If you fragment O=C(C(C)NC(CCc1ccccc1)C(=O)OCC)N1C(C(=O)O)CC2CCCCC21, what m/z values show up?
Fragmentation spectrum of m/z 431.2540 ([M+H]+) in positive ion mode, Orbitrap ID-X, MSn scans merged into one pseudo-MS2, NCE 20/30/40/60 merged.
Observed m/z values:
431.2539  3
234.1488  35
170.1175  10
160.1120  12
134.0964  10
130.0862  22
124.1119  27
117.0698  29
115.0541  44
102.0548  7
91.0541  100
81.0697  10
79.0541  7
74.0235  4
65.0385  44
63.0228  6
56.0494  5
51.0229  5
44.0495  4
41.0386  3
